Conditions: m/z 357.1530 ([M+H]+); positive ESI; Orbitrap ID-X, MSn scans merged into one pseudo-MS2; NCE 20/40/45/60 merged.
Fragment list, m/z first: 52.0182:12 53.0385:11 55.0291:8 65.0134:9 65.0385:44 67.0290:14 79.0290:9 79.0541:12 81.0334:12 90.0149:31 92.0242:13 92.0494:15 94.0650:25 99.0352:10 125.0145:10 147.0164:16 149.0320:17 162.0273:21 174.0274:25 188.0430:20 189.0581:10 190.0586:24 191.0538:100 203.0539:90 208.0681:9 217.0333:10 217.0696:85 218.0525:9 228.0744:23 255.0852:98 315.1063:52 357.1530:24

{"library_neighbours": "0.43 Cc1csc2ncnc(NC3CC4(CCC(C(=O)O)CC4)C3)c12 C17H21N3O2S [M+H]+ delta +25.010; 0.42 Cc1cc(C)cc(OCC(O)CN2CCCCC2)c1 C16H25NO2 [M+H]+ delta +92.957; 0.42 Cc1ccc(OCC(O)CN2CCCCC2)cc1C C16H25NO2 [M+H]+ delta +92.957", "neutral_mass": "356.1460", "candidate_formulas": "C16H19F3N4O2 (-0.8 ppm), C14H30ClN2O2PS (+0.9 ppm), C13H20N6O6 (+3.6 ppm), C13H29ClN4OS2 (-4.0 ppm); 38 CHNOPSFCl formulas within 5 ppm", "formula": "C16H19F3N4O2", "fragments": "315.1063 C13H14F3N4O2+; 255.0852 C11H10F3N4+; 217.0696 C8H8F3N4+; 203.0539 C7H6F3N4+; 191.0538 C6H6F3N4+", "class": "Organonitrogen compounds / Amines", "groups": "carboxylic acid, piperidine, pyrrolidine, pyrimidine, trifluoromethyl", "smiles": "CC1CCN1c1nc(N2CC3C(CC(=O)O)C3C2)cc(C(F)(F)F)n1", "name": "Ketohexokinase inhibitor 1"}
